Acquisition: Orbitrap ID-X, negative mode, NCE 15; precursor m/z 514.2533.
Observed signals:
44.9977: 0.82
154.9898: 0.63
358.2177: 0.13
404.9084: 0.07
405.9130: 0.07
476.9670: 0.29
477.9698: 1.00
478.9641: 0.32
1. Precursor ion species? [M+HCOO]-
2. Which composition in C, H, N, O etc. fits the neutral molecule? C24H34F3N3O3
3. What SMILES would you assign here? COC1COCCC1NC1CCC(C(=O)N2CCc3ncc(C(F)(F)F)cc3C2)(C(C)C)C1
